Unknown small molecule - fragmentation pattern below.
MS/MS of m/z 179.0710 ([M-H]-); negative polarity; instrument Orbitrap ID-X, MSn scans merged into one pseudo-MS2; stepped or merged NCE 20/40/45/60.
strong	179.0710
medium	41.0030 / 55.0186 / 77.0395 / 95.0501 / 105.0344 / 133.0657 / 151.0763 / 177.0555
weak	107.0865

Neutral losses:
CO (carbon monoxide) to 151.0763
Neutral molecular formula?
C10H12O3
Structure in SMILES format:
CCc1cc(O)c(C)c(O)c1C=O
